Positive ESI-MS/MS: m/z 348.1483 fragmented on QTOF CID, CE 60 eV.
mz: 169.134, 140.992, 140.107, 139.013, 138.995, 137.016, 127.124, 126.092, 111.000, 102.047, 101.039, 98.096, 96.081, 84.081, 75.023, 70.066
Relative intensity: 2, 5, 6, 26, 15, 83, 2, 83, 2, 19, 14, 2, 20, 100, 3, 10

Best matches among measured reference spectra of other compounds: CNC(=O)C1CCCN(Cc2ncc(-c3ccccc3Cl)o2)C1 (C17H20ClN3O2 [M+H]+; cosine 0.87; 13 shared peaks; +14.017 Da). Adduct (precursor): [M+H]+. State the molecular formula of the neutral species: C18H22ClN3O2. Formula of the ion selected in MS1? C18H23ClN3O2+. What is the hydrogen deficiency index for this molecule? 9. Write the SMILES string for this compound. CC(=O)N(C)C1CCN(Cc2ncc(-c3ccccc3Cl)o2)CC1.
